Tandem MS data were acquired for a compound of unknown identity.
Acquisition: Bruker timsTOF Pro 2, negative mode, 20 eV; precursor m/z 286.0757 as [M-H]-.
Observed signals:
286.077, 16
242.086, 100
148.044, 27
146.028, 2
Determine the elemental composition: C12H17NO5S
Give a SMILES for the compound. Cc1cc(S(=O)(=O)N2CC(C)C(C(=O)O)C2)c(C)o1
